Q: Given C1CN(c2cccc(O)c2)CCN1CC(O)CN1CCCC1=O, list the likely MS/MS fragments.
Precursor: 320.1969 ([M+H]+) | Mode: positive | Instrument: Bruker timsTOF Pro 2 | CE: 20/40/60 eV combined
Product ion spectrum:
(70.0654) 10 (C4H8N+)
(98.0602) 52 (C5H8NO+)
(114.0916) 8 (C6H12NO+)
(142.0868) 62 (C7H12NO2+)
(148.0762) 8 (C9H10NO+)
(166.0670) 12
(175.0871) 6 (C10H11N2O+)
(209.1090) 6
(217.1343) 19 (C13H17N2O+)
(302.1869) 6 (C17H24N3O2+)
(320.1977) 100 (C17H26N3O3+)
Ion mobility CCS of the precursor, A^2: 179.7
